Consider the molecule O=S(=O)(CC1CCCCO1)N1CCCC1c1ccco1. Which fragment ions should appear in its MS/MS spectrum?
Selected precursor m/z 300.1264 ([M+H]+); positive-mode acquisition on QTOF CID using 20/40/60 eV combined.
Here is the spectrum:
[Peak: 77.0393 / 43 = C6H5+, Peak: 81.0706 / 29 = C6H9+, Peak: 91.0549 / 39 = C7H7+, Peak: 93.0704 / 31 = C7H9+, Peak: 97.0654 / 25 = C6H9O+, Peak: 103.0548 / 56 = C8H7+, Peak: 121.0653 / 100 = C8H9O+, Peak: 232.1008 / 91 = C10H18NO3S+]
